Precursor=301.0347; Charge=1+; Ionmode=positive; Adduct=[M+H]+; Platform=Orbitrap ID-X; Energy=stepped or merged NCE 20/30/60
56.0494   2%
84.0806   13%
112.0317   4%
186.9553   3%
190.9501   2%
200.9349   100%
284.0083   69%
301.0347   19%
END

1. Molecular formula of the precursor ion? C12H15BrFN2O+
2. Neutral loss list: H3N (ammonia) to 284.0083
3. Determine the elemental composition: C12H14BrFN2O
4. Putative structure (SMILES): NCC1CCCN1C(=O)c1ccc(Br)cc1F
